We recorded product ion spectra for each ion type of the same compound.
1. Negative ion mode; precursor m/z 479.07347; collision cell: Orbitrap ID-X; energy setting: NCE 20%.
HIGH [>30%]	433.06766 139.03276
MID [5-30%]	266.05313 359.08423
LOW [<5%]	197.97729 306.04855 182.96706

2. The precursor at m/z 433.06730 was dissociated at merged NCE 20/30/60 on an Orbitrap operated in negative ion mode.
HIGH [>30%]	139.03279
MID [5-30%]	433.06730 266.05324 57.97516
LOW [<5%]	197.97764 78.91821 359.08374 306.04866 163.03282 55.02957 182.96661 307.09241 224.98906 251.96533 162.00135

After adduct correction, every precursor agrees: 434.0753 from 479.07347 as [M+HCOO]-, 434.0746 from 433.06730 as [M-H]-.
{"formula": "C18H19ClN6OS2", "fragments": "from the [M-H]- precursor, 266.05324 C10H12N5S2-; 197.97764 C8H5ClNOS-; 57.97516 CNS-", "smiles": "Cc1cc(C)nc(SCc2nnc(SCC(=O)Nc3cccc(Cl)c3)n2C)n1"}
